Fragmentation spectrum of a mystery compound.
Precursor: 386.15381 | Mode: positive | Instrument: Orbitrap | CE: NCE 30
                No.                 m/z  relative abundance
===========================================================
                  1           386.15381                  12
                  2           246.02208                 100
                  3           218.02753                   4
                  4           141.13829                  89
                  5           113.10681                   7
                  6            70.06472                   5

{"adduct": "[M+H]+", "neutral_mass": "385.1460", "precursor_ion": "C20H24N3O3S+", "fragments": "246.02208 C12H8NO3S+, 141.13829 C8H17N2+, 113.10681 C6H13N2+", "diagnostic_ions": "70.06472 = pyrrolinium (proline/pyrrolidine immonium)", "formula": "C20H23N3O3S", "rdbe": "11", "groups": "amide; tertiary amine; benzene ring; pyrrolidine; thiazole", "smiles": "O=C(Cc1csc(-c2ccc3c(c2)OCO3)n1)N1CCC(N2CCCC2)C1"}
